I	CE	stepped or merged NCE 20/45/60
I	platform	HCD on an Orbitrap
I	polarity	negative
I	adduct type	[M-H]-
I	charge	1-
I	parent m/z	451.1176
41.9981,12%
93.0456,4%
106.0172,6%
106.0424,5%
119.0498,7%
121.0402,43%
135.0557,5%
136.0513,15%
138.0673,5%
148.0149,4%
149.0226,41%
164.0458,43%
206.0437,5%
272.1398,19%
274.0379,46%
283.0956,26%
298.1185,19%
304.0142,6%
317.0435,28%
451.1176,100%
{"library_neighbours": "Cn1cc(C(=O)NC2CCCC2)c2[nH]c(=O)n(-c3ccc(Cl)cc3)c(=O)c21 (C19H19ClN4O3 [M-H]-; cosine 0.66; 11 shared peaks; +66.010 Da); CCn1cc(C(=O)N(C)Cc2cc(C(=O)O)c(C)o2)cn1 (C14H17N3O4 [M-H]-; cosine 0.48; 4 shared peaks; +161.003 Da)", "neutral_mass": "452.1251", "candidate_formulas": "C23H21ClN4O4 (-0.6 ppm), C16H20F4N6O3S (-1.1 ppm), C13H22ClFN10O3S (-4.6 ppm); 156 CHNOPSFCl formulas within 5 ppm", "formula": "C23H21ClN4O4", "fragments": "317.0435 C14H10ClN4O3-; 274.0379 C13H9ClN3O2-; 206.0437 C8H6N4O3-; 164.0458 C7H6N3O2-; 138.0673 C6H8N3O-; 136.0513 C6H6N3O-; 119.0498 C8H7O-; 41.9981 CNO-", "diagnostic_ions": "41.9981 = cyanate", "smiles": "COc1ccccc1CCNC(=O)c1cn(C)c2c(=O)n(-c3ccc(Cl)cc3)c(=O)[nH]c12"}
